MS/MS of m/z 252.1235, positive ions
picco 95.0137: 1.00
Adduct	[M+H]+
Neutral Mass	251.1158
Candidate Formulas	C13H17NO4 (+1.9 ppm), C7H18N5O3P (+6.0 ppm), C11H14FN5O (-8.0 ppm); 9 CHNOPSFCl formulas within 10 ppm
Formula	C13H17NO4
Fragments	95.0137 C5H3O2+
Smiles	COC(=O)C1CCN(C(=O)c2ccoc2)CC1C
Instrument	Bruker timsTOF Pro 2
Collision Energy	40 eV
Ccs	154.2
